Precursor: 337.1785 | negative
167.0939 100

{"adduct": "[M-H]-", "candidate_formulas": "C18H22N6O (+0.8 ppm), C15H31FN2OS2 (-1.2 ppm), C14H28ClFN4O2 (-8.0 ppm), C17H29F3OS (-9.9 ppm); 36 CHNOPSFCl formulas within 10 ppm", "formula": "C18H22N6O", "smiles": "COC1CN(Cc2cn[nH]c2-c2cccc(C)c2)CC1c1c[nH]nn1", "instrument": "Bruker timsTOF Pro 2", "collision_energy": "20 eV", "ccs": "185.2"}
